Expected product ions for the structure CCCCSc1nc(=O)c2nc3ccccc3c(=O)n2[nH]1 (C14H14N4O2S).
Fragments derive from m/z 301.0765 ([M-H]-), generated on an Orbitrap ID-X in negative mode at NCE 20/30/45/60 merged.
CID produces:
- >30%: 170.035, 213.040, 301.074
- 5-30%: 41.998, 71.978, 102.034, 116.037, 145.039, 244.004, 245.012
- <5%: 57.975
